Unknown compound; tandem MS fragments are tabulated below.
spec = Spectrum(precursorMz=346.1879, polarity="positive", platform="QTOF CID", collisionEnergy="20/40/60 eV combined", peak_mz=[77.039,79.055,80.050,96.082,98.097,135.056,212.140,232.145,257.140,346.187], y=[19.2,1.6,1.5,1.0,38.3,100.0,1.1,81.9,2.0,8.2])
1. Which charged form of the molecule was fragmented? [M+H]+
2. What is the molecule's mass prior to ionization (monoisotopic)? 345.1801
3. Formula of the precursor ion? C17H24N5O3+
4. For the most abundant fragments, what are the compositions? 232.145 C13H18N3O+; 135.056 C7H7N2O+; 98.097 C6H12N+; 77.039 C6H5+
5. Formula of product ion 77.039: C6H5+
6. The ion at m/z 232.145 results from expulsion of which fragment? C4H6N2O2
7. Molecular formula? C17H23N5O3
8. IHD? 9
9. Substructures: amide, methoxy, pyrazole
10. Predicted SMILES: COCc1nc(C2CCCCCN2C(=O)c2cc(C3CC3)[nH]n2)no1
11. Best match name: 1-(5-cyclopropyl-1H-pyrazole-3-carbonyl)-2-[5-(methoxymethyl)-1,2,4-oxadiazol-3-yl]azepane
